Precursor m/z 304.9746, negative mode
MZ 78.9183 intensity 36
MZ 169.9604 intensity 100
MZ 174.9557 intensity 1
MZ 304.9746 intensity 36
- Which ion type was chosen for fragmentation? [M-H]-
- What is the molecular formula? C13H11BrN2S
- Exercise: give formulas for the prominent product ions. 169.9604 C6H5BrN-; 78.9183 Br-
- To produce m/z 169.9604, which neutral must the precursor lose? C7H5NS
- Identify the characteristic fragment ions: 78.9183 = bromide
- Substructures: aniline nitrogen; benzene ring; aryl bromide
- Tentative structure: S=C(Nc1ccccc1)Nc1ccccc1Br
- Instrument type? Orbitrap ID-X
- CE: 15% (normalized)
